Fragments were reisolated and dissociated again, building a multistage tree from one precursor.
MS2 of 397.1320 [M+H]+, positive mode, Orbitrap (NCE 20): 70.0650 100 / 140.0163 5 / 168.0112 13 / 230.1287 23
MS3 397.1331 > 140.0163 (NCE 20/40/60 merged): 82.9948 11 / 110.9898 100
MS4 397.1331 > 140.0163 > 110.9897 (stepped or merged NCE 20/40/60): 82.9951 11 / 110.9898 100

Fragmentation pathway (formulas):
C20H21N4O3S+ -(C14H15N3O2)-> C6H6NOS+ -(CH3N)-> C5H3OS+
Empirical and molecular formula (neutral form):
C20H20N4O3S
Inferred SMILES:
Cc1cccc(-c2noc(C3CCCN3C(=O)CNC(=O)c3cccs3)n2)c1
Name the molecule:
N-(2-{2-[3-(3-METHYLPHENYL)-1,2,4-OXADIAZOL-5-YL]PYRROLIDIN-1-YL}-2-OXOETHYL)THIOPHENE-2-CARBOXAMIDE
